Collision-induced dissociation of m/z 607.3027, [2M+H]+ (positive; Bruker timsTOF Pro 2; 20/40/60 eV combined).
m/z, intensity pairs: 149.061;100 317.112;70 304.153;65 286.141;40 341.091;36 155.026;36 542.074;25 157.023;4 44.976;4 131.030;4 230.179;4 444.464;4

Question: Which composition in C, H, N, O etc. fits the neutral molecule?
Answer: C17H21NO4
Question: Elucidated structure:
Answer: COc1cc(CNC(=O)C2CC3CCC2C3)ccc1C(=O)O
